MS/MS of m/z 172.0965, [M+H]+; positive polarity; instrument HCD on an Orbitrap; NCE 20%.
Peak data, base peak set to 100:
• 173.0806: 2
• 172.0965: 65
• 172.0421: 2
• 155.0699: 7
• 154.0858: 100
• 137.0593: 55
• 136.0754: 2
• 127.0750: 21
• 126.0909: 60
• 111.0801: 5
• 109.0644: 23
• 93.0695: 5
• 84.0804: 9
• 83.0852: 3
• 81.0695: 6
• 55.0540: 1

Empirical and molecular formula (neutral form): C8H13NO3. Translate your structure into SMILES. CC1(CCC(=O)O)CCC(=O)N1.
